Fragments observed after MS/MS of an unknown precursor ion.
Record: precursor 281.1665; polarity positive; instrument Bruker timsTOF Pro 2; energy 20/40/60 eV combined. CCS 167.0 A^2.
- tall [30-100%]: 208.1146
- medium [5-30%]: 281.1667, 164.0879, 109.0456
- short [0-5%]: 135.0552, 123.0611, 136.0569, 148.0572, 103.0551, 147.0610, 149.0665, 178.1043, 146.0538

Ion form [M+H]+; neutral M computed as 281.1665 - 1.0073 = 280.1592.
12 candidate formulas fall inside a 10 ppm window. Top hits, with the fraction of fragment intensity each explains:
C15H21FN2O2 +1.8 ppm, 99%
C8H18F2N8O +7.4 ppm, 90%
C10H24N4O3S +8.3 ppm, 88%
C15H21FN2O2 explains the most fragment signal, so it is taken as the formula (+1.8 ppm, 6 rings plus double bonds).
Peak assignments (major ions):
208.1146 C12H15FNO+, loss of C3H7NO
164.0879 C10H11FN+, loss of C5H11NO2
109.0456 C7H6F+, loss of C8H16N2O2; fluorobenzyl
Fragment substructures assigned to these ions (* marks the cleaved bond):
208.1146 *C(C)N1CCOC(c2cccc(F)c2)C1
109.0456 *C(*)c1cccc(F)c1
Everything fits 2-[2-(3-fluorophenyl)morpholin-4-yl]-N,N-dimethylpropanamide, C15H21FN2O2, SMILES CC(C(=O)N(C)C)N1CCOC(c2cccc(F)c2)C1.
